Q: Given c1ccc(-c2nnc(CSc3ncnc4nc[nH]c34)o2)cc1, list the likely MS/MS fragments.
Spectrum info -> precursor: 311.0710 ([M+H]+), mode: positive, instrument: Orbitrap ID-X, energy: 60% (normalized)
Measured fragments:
77.0384   7 / 90.0462   4 / 95.0489   14 / 103.0540   33 / 105.0333   100 / 111.0010   5 / 119.0350   15 / 121.0506   8 / 134.0585   13 / 137.0457   4 / 138.0119   5 / 145.0507   3 / 146.0458   3 / 161.0456   42 / 163.0072   6 / 165.0228   48
